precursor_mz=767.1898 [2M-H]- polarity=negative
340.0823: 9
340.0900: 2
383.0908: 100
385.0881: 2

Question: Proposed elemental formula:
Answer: C19H17ClN4O3
Question: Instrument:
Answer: Bruker timsTOF Pro 2
Question: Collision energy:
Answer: stepped 20/40/60 eV
Question: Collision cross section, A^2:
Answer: 261.2
